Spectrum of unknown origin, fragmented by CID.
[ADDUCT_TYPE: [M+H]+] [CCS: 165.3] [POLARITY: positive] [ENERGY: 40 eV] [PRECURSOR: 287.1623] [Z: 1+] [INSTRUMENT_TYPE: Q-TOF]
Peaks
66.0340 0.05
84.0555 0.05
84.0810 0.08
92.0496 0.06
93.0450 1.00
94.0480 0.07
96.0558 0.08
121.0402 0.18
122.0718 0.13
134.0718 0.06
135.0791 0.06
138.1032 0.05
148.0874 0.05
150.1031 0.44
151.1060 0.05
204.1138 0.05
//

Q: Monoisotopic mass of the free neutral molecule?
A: 286.1542
Q: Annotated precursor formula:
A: C14H19N6O+
Q: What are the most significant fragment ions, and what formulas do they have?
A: 150.1031 C8H12N3+; 121.0402 C6H5N2O+; 93.0450 C5H5N2+
Q: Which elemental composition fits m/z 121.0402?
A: C6H5N2O+
Q: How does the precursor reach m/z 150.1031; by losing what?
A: C6H7N3O
Q: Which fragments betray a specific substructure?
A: 84.0810 = tetrahydropyridinium (piperidine type)
Q: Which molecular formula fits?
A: C14H18N6O
Q: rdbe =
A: 9
Q: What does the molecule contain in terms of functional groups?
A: amide; piperidine
Q: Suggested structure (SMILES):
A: [nH]1nc(C2CCCCN2C(=O)c2nccnc2C)nc1C
